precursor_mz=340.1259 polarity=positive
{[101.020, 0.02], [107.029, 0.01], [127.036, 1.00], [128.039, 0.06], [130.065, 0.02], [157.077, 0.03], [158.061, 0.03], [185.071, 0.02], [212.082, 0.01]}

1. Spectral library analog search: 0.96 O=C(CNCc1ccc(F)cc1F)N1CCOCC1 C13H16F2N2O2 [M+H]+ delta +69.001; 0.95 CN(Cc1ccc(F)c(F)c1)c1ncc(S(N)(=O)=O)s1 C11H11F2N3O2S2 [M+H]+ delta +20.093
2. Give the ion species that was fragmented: [M+H]+
3. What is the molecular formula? C19H15F2N3O
4. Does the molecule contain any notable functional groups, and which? lactam; tertiary amine; nitrile; benzene ring; pyrrolidine; aryl fluoride
5. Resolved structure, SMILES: N#CC1CN(Cc2cccc(F)c2F)CC12C(=O)Nc1ccccc12
6. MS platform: Bruker timsTOF Pro 2
7. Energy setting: 40 eV
8. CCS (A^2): 176.5
